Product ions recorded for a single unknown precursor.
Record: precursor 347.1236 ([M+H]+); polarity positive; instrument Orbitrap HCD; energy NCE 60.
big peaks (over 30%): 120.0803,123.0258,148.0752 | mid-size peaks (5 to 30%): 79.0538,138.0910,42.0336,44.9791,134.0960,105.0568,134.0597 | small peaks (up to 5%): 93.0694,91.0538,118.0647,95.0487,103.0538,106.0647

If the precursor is [M+H]+, then M = 347.1236 - 1.0073 = 346.1163 Da.
Mass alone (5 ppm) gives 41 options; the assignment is C18H22N2OS2, error -3.0 ppm, RDBE 9.
Explaining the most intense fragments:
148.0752 C9H10NO+, loss of C9H13NS2
134.0960 C9H12N+, loss of C9H11NOS2
123.0258 C7H7S+, loss of C11H16N2OS
120.0803 C8H10N+, loss of C10H13NOS2
79.0538 C6H7+, loss of C12H16N2OS2
44.9791 CHS+, loss of C17H22N2OS
42.0336 C2H4N+, loss of C16H19NOS2
Formula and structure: C18H22N2OS2; CN(C)c1cccc(C(=O)N2CCSC(c3cccs3)CC2)c1
